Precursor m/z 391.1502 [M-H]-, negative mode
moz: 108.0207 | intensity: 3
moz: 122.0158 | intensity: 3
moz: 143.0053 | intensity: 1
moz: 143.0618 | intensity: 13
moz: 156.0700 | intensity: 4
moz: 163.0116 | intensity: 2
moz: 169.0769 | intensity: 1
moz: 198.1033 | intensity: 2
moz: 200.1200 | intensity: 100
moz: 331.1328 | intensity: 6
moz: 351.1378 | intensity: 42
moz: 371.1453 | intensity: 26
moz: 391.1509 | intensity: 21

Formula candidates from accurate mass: C18H19F3N6O (+0.6 ppm), C15H20F4N6O2 (-2.3 ppm), C12H29FN4O5S2 (+2.9 ppm), C16H24F3N4O2P (-3.6 ppm), C14H26Cl2N8O (-8.1 ppm); 129 CHNOPSFCl formulas within 10 ppm
Empirical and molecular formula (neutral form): C18H19F3N6O
Main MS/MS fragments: 371.1453 C18H17F2N6O-, 351.1378 C18H16FN6O-, 331.1328 C18H15N6O-, 143.0618 C9H7N2-, 108.0207 C4H2N3O-
Annotation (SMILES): O=C(Nc1cnn(CC(F)(F)F)c1)N1CCC(c2c[nH]c3ncccc23)CC1
MS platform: Bruker timsTOF Pro 2
CE: stepped 20/40/60 eV
CCS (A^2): 198.5
